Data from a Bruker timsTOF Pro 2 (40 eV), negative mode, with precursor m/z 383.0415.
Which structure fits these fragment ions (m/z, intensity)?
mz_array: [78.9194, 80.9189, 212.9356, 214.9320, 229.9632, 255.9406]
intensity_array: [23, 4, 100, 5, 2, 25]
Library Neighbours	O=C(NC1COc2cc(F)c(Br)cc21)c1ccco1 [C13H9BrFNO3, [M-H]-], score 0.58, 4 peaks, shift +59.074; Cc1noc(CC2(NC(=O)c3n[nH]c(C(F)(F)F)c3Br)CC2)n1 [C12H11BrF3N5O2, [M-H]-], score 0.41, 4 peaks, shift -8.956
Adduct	[M-H]-
Neutral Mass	384.0485
Formula	C16H18BrFN2O3
Precursor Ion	C16H17BrFN2O3-
Fragments	212.9356 C8H3BrFO-; 78.9194 Br-
Diagnostic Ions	78.9194 = bromide
Rdbe	8
Smiles	O=C(NC1COc2cc(F)c(Br)cc21)N1CCOCC2(CC2)C1
